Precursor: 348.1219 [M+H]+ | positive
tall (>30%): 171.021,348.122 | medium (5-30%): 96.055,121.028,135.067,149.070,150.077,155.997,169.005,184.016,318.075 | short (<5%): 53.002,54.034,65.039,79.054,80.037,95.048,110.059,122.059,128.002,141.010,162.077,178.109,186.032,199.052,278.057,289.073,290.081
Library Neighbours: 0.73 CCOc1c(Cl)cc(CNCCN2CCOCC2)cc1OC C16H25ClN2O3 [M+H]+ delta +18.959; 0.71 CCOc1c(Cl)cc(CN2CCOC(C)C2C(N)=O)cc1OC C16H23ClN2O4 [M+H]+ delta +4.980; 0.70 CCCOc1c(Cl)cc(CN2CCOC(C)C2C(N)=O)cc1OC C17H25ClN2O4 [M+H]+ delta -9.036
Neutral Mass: 347.1149
Formula: C16H18ClN5O2
Fragments: 318.075 C14H13ClN5O2+, 171.021 C8H8ClO2+, 155.997 C7H5ClO2+, 150.077 C6H8N5+, 149.070 C6H7N5+
Rdbe: 10
Groups: methoxy, benzene ring, aryl chloride
Smiles: CCOc1c(Cl)cc(CNc2ccc3nc(C)nn3n2)cc1OC
Name: N-[(3-chloro-4-ethoxy-5-methoxyphenyl)methyl]-2-methyl-[1,2,4]triazolo[1,5-b]pyridazin-6-amine
Instrument: Orbitrap ID-X
Collision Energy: stepped or merged NCE 20/45/60
